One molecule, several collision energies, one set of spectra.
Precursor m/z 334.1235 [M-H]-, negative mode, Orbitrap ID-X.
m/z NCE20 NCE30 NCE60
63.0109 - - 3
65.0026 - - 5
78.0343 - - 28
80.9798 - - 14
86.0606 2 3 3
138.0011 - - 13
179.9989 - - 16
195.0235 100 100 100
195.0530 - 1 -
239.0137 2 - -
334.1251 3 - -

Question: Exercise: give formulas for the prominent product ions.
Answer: 195.0235 C8H7N2O2S-, 78.0343 C5H4N-
Question: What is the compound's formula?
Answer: C16H21N3O3S
Question: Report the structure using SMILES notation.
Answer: Cn1c(=O)c2cc(C(=O)NC3CCCCCC3)sc2n(C)c1=O
